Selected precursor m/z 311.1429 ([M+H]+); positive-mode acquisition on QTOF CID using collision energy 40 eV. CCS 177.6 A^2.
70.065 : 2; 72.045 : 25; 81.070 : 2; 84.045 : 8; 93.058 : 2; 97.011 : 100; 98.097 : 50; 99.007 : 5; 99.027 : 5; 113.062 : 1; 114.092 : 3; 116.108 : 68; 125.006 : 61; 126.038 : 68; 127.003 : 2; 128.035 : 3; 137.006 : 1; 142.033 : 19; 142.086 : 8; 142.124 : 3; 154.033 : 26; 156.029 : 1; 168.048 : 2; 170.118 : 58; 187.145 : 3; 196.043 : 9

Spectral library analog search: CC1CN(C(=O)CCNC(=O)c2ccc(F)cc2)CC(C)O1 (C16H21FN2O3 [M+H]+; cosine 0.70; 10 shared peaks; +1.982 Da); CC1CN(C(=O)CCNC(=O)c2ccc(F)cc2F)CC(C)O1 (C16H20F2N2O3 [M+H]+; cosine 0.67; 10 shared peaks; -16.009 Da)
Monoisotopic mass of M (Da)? 310.1351
Candidate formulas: C15H22N2O3S (+1.6 ppm), C14H24ClFO4 (+2.9 ppm), C11H22N2O8 (-6.4 ppm); 37 CHNOPSFCl formulas within 10 ppm
Write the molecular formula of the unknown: C15H22N2O3S
Inferred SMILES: CC1CN(C(=O)CCNC(=O)Cc2cccs2)CC(C)O1
Give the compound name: N-[3-(2,6-dimethylmorpholin-4-yl)-3-oxopropyl]-2-(thiophen-2-yl)acetamide
